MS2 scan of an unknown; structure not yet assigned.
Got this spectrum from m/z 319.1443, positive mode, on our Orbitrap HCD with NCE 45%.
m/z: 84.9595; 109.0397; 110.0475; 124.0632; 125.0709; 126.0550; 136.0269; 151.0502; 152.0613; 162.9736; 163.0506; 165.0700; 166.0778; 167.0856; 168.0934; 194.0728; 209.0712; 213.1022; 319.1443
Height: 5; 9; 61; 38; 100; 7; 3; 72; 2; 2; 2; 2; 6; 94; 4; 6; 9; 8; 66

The [M+H]+ assignment implies a neutral mass of 319.1443 - 1.0073 = 318.1370 Da.
Only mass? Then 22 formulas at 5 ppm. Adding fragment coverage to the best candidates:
C11H20FN6O2P +0.3 ppm, 98%
C20H18N2O2 +0.6 ppm, 98%
C10H16F2N8O2 +1.9 ppm, 98%
C17H19FN2O3 -3.0 ppm, 96%
Tied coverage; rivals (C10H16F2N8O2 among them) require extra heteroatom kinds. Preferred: C20H18N2O2, +0.6 ppm, RDBE 13.
Top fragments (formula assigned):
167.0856 C13H11+, loss of C7H8N2O2
151.0502 C7H7N2O2+, loss of C13H12
125.0709 C6H9N2O+, loss of C14H10O
124.0632 C6H8N2O+, loss of C14H11O
110.0475 C5H6N2O+, loss of C15H13O
Annotated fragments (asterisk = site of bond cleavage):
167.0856 *C(c1ccccc1)c1ccccc1
151.0502 *C(=O)Nc1ccc(OC)nc1
125.0709 *Nc1ccc(OC)nc1
124.0632 *Nc1ccc(OC)nc1
The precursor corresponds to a C20H18N2O2 species with structure COc1ccc(NC(=O)C(c2ccccc2)c2ccccc2)cn1.
Caveat: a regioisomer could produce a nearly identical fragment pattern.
